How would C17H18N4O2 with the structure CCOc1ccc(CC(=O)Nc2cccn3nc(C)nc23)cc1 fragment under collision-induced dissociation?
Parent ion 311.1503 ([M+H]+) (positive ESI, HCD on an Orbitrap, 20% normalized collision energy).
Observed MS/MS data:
311.1504: 100 C17H19N4O2+
135.0801: 53 C9H11O+
149.0819: 32 C7H9N4+
293.1401: 19 C17H17N4O+
